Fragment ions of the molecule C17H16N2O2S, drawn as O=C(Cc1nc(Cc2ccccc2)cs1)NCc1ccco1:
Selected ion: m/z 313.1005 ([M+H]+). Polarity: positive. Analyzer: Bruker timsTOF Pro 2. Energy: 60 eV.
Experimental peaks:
strong (>30%): 81.0344 [C5H5O+]
medium (5-30%): 115.0550 147.0270
weak (<5%): 128.0630 129.0698 138.0014 [C6H4NOS+] 187.0461 [C11H9NS+] 188.0532 [C11H10NS+]
